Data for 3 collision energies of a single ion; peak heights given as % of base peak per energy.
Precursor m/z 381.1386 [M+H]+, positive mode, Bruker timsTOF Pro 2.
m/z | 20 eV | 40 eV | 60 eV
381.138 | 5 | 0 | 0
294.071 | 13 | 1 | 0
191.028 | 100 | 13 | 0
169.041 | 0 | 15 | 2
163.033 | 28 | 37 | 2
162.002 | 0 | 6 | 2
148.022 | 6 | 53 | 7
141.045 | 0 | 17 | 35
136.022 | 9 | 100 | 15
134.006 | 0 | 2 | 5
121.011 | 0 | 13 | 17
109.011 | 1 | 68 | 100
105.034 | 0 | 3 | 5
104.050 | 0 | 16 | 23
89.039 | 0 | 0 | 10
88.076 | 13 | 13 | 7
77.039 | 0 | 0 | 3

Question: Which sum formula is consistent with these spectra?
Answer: C20H20N4O2S
Question: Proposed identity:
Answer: 5-{[2-(morpholin-4-yl)-2-(thiophen-2-yl)ethyl]amino}-2-phenyl-1,3-oxazole-4-carbonitrile
Question: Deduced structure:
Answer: N#Cc1nc(-c2ccccc2)oc1NCC(c1cccs1)N1CCOCC1
